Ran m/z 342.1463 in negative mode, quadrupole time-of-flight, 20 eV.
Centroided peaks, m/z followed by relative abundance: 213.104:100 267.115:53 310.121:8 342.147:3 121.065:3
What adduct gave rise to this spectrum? [M-H]-. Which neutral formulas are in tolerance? C18H21N3O4 (+1.1 ppm), C12H27Cl2N5O2 (-1.8 ppm), C21H20F3N (-3.5 ppm); 51 CHNOPSFCl formulas within 10 ppm. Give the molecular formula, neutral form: C18H21N3O4. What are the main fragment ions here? 310.121 C17H16N3O3-; 267.115 C16H15N2O2-; 213.104 C13H13N2O-. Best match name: methyl N-(2-{[2-(2,3-dimethylphenoxy)pyridin-3-yl]carbamoyl}ethyl)carbamate. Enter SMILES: COC(=O)NCCC(=O)Nc1cccnc1Oc1cccc(C)c1C.
